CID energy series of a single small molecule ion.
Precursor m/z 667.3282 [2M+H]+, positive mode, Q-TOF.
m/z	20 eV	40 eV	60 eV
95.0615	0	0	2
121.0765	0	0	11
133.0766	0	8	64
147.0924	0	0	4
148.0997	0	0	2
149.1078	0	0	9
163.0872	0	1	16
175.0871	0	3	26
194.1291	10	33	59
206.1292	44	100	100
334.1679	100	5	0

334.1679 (C16H21FN5O2+) dominates at low energy and 206.1292 (C11H16N3O+) at high energy.
fragments	334.1679 C16H21FN5O2+; 206.1292 C11H16N3O+; 194.1291 C10H16N3O+; 175.0871 C10H11N2O+; 121.0765 C7H9N2+
formula	C16H20FN5O2
smiles	CN1C(=O)CCC(CNC(=O)c2cc(F)c[nH]2)C1c1cnn(C)c1
